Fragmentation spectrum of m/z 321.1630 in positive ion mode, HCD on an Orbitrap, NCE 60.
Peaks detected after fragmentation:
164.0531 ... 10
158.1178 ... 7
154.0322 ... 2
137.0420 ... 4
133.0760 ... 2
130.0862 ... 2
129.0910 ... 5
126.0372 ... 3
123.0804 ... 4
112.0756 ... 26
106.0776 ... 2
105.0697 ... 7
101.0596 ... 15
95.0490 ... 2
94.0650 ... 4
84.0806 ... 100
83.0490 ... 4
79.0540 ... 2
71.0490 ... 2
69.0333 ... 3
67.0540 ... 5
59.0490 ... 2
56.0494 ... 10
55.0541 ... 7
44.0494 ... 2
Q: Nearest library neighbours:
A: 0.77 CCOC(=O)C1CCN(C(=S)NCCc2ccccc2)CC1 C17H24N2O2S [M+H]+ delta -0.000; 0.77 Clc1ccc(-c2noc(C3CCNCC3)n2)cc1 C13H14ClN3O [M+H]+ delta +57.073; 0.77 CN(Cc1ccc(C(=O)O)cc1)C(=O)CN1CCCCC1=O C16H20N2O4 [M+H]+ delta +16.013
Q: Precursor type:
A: [M+H]+
Q: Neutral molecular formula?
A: C17H24N2O2S
Q: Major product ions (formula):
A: 112.0756 C6H10NO+, 101.0596 C5H9O2+, 84.0806 C5H10N+
Q: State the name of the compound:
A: ethyl 1-[(3,5-dimethylanilino)carbothioyl]-3-piperidinecarboxylate
Q: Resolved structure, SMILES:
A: CCOC(=O)C1CCCN(C(=S)Nc2cc(C)cc(C)c2)C1
